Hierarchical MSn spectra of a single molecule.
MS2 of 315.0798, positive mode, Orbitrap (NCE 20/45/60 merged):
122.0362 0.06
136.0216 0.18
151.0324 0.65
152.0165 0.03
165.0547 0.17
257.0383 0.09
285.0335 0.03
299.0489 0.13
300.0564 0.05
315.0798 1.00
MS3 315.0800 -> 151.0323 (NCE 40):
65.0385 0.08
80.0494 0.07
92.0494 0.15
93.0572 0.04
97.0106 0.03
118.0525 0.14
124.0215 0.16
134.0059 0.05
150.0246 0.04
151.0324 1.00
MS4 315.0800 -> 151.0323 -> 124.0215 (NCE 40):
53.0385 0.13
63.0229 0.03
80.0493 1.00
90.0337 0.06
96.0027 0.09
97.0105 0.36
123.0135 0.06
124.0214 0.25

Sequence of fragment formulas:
C16H15N2O3S+ -(C9H8O3)-> C7H7N2S+ -(CHN)-> C6H6NS+
1. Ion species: [M+H]+
2. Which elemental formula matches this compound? C16H14N2O3S
3. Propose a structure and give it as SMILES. COc1cccc(C(=O)Nc2ccc3ncsc3c2)c1OC
4. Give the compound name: N-(1,3-benzothiazol-6-yl)-2,3-dimethoxybenzamide
